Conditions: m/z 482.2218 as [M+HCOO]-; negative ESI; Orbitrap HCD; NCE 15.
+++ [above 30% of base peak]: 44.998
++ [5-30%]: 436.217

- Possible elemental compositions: C15H31N7O8 (+0.4 ppm), C26H32ClN3O (+0.5 ppm), C24H28FN5O2 (+2.0 ppm), C20H36FNO6S (-2.6 ppm), C24H36FNOS2 (+3.1 ppm); 47 CHNOPSFCl formulas within 5 ppm
- State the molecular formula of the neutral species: C24H28FN5O2
- Detected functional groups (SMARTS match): amide; benzene ring; pyrazole; pyrimidine; aryl fluoride
- Structural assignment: Cc1cc(C)nc(-n2nc(C)c(CC(=O)NC3(c4ccc(F)cc4)CCOCC3)c2C)n1
